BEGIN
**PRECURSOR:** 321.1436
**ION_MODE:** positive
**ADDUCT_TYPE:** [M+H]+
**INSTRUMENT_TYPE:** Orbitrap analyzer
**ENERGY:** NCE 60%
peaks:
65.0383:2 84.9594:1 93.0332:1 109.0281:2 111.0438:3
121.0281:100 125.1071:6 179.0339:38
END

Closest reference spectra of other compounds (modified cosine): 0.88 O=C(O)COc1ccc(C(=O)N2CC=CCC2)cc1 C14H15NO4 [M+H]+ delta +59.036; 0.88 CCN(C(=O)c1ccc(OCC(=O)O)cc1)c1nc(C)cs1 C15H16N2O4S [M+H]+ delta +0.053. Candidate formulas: C12H24F3O4P (-0.3 ppm), C13H24ClF3O3 (-0.9 ppm), C11H20F4N2O4 (+1.3 ppm), C7H19F3N8OS (+2.7 ppm), C16H20N2O5 (-2.8 ppm); 22 CHNOPSFCl formulas within 5 ppm. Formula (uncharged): C16H20N2O5. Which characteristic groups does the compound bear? carboxylic acid, amide, benzene ring. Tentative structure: C1C(NC(=O)c2ccc(OCC(=O)O)cc2)CCCC1C(N)=O.
